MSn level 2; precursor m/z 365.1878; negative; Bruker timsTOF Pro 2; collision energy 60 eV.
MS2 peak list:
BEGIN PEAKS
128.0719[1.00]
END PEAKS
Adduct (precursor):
[M-H]-
Which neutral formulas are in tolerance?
C22H26N2O3 (+2.0 ppm), C20H28F2N2S (+2.6 ppm), C21H31ClO3 (-3.0 ppm); 52 CHNOPSFCl formulas within 10 ppm
Formula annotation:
C22H26N2O3
Exercise: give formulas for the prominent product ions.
128.0719 C6H10NO2-
Write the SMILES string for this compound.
O=C(O)C1CCN(C(=O)NCCC(c2ccccc2)c2ccccc2)CC1
